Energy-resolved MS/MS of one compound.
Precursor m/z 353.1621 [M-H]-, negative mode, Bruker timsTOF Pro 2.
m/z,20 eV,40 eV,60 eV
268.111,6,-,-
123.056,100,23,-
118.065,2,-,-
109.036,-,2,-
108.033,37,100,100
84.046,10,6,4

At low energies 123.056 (C6H7N2O-) dominates the spectrum; 108.033 (C5H4N2O-) does so at high energies.
Q: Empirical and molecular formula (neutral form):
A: C19H22N4O3
Q: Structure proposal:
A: COc1ncccc1NC(=O)NC(CN1CCCC1=O)c1ccccc1
